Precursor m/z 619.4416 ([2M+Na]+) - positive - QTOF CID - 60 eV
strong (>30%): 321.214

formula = C16H30N2O3
fragments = 321.214 C16H30N2NaO3+
